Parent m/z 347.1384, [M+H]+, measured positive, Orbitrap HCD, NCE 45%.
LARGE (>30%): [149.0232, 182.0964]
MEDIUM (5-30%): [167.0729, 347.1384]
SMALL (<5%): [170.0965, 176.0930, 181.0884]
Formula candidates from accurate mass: C13H28ClO6P (-0.2 ppm), C19H20F2N2S (-1.2 ppm), C21H18N2O3 (-1.8 ppm), C15H23ClF4O2 (-3.3 ppm), C11H27N2O6PS (-4.7 ppm); 39 CHNOPSFCl formulas within 5 ppm. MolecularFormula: C21H18N2O3. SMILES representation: Cc1cccc(-c2ncccc2CNC(=O)c2ccc3c(c2)OCO3)c1. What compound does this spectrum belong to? N-{[2-(3-METHYLPHENYL)PYRIDIN-3-YL]METHYL}-2H-1,3-BENZODIOXOLE-5-CARBOXAMIDE.
